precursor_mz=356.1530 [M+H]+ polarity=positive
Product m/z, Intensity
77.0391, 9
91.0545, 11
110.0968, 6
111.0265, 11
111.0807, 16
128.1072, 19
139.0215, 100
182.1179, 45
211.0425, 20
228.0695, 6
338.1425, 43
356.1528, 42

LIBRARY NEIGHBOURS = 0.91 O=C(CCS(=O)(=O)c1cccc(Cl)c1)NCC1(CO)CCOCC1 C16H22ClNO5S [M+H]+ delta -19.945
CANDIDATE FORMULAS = C17H25NO5S (+1.1 ppm), C15H22FN5O2S (-5.9 ppm), C17H26ClN3OS (-7.8 ppm), C21H25NS2 (+8.1 ppm); 56 CHNOPSFCl formulas within 10 ppm
FORMULA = C17H25NO5S
NEUTRAL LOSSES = H2O (water) to 338.1425
DIAGNOSTIC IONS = 77.0391 = phenyl
RDBE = 6
SMILES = Cc1ccc(S(=O)(=O)CCC(=O)NCC2(CO)CCOCC2)cc1
INSTRUMENT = Bruker timsTOF Pro 2
COLLISION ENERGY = 20/40/60 eV combined
CCS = 187.8
